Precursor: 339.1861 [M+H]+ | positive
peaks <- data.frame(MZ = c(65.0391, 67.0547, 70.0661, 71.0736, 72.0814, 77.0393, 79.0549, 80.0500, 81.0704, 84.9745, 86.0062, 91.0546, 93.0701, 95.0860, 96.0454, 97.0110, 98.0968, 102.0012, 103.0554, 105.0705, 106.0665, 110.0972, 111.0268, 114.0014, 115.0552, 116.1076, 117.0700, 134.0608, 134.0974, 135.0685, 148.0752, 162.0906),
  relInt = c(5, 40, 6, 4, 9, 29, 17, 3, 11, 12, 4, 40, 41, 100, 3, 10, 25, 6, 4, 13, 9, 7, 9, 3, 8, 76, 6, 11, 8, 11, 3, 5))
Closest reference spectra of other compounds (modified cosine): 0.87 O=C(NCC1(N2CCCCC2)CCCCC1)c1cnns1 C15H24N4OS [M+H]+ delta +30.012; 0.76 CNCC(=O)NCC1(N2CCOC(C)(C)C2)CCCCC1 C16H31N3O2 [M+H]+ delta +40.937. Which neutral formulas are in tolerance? C15H31ClN2O2S (-1.9 ppm), C16H26N4O2S (+3.5 ppm), C23H27Cl (-3.9 ppm), C20H28ClFO (-7.2 ppm), C15H30O6S (+7.4 ppm); 33 CHNOPSFCl formulas within 10 ppm. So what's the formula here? C16H26N4O2S. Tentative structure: CC1(C)CN(C2(CNC(=O)c3cnns3)CCCCC2)CCO1. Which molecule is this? N-{[1-(2,2-dimethylmorpholin-4-yl)cyclohexyl]methyl}-1,2,3-thiadiazole-5-carboxamide. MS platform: Bruker timsTOF Pro 2. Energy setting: 60 eV. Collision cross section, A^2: 180.5.
